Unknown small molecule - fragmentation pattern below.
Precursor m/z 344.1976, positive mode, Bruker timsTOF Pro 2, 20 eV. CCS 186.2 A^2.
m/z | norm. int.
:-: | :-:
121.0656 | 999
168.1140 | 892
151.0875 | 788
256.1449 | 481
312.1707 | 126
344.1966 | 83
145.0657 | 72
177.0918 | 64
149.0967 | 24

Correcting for [M+H]+, the parent compound comes out at 344.1976 - 1.0073 = 343.1903 Da.
Formula: C19H25N3O3, +2.1 ppm, RDBE 9 (one of 40 candidates at 10 ppm).
Taking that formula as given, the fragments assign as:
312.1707 C18H22N3O2+, loss of methanol (CH4O)
256.1449 C15H18N3O+, loss of C4H8O2
168.1140 C8H14N3O+, loss of C11H12O2
151.0875 C8H11N2O+, loss of C11H15NO2
145.0657 C10H9O+, loss of C9H17N3O2
Matched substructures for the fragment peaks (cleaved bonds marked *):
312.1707 *C(=O)C(C)C(NC(=O)c1cc(C(C)C)n(C)n1)c1ccccc1
256.1449 *C(NC(=O)c1cc(C(C)C)n(C)n1)c1ccccc1
168.1140 *NC(=O)c1cc(C(C)C)n(C)n1
151.0875 *C(=O)c1cc(C(C)C)n(C)n1
The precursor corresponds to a C19H25N3O3 species with structure COC(=O)C(C)C(NC(=O)c1cc(C(C)C)n(C)n1)c1ccccc1.
